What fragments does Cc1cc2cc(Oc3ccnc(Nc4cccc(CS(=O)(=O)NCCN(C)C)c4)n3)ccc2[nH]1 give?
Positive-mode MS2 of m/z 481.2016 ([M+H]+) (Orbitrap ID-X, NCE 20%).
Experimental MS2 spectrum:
| m/z | rel. int. | ion |
|---|---|---|
| 69.0441 | 3 | C3H5N2+ |
| 72.0803 | 42 | C4H10N+ |
| 87.0914 | 3 | C4H11N2+ |
| 89.1068 | 26 | C4H13N2+ |
| 135.0580 | 3 | C4H11N2OS+ |
| 290.1299 | 4 |  |
| 291.1331 | 4 |  |
| 318.1247 | 3 |  |
| 319.1284 | 5 |  |
| 329.1399 | 62 | C20H17N4O+ |
| 347.1504 | 13 |  |
| 481.2016 | 100 | C24H29N6O3S+ |
